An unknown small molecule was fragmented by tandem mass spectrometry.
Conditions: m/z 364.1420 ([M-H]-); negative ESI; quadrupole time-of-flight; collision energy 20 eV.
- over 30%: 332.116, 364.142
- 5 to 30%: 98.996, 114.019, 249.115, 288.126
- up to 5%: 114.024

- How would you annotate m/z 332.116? C18H14N5O2-
- What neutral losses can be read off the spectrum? CH4O (methanol) to 332.116
- Based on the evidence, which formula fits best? C19H19N5O3
- List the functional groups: ester, amide, methoxy, pyridine, pyrazole
- Canonical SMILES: COC(=O)CNC(=O)c1cc(C2CC2)nc2c1c(C)nn2-c1ccccn1
- What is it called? methyl 2-{[6-cyclopropyl-3-methyl-1-(pyridin-2-yl)-1H-pyrazolo[3,4-b]pyridin-4-yl]formamido}acetate
